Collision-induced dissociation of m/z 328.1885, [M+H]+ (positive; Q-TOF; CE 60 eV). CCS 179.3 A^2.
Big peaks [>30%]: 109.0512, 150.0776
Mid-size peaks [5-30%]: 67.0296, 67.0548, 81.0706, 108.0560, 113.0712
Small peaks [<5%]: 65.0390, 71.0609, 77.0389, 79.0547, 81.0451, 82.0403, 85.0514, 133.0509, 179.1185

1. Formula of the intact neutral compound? C16H21N7O
2. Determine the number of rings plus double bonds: 10
3. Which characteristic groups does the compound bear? aniline nitrogen; pyrimidine
4. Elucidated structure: C1CC(Cc2nnc(CC)o2)CC1Nc1cc(C)nc2ncnn12
